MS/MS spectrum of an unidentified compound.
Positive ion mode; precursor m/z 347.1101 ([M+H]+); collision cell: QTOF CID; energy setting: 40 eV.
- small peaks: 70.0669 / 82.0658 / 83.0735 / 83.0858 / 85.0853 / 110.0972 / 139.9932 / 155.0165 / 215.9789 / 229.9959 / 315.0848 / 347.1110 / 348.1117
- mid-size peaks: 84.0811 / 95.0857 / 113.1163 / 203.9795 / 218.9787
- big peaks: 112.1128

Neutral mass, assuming [M+H]+: 347.1101 - 1.0073 = 346.1028 Da.
Mass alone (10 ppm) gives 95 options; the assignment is C14H22N2O4S2, error +2.1 ppm, RDBE 5.
With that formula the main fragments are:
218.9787 C7H7O4S2+, loss of C7H16N2
215.9789 C7H6NO3S2+, loss of C7H17NO
203.9795 C6H6NO3S2+, loss of C8H17NO
139.9932 C6H4O2S+, loss of C8H19N2O2S
112.1128 C7H14N+, loss of C7H9NO4S2
95.0857 C7H11+, loss of C7H12N2O4S2
84.0811 C5H10N+, loss of C9H13NO4S2; tetrahydropyridinium (piperidine type)
83.0735 C5H9N+, loss of C9H14NO4S2
82.0658 C5H8N+, loss of C9H15NO4S2
Product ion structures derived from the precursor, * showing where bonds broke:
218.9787 *S(=O)(=O)c1c(C)csc1C(=O)OC
203.9795 *NS(=O)(=O)c1c(C)csc1C(*)=O
112.1128 *C(C)C1CCCNC1
84.0811 *C1CCCNC1
What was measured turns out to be COC(=O)c1scc(C)c1S(=O)(=O)NC(C)C1CCCNC1, i.e. C14H22N2O4S2.
